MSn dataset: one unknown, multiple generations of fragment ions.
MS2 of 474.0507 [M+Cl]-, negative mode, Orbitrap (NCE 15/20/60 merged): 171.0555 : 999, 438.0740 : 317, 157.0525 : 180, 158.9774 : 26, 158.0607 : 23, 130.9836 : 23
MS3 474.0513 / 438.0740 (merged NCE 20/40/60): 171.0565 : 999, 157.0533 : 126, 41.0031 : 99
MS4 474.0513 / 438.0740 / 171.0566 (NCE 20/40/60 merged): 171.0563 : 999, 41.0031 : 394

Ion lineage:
C19H16ClF3N3O4S-, minus ClH gives C19H15F3N3O4S-, minus C9H8F3NO3S gives C10H7N2O-
- Molecular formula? C19H16F3N3O4S
- Annotation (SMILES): O=c1ccc(-c2ccccc2)nn1CCNS(=O)(=O)c1ccc(OC(F)(F)F)cc1
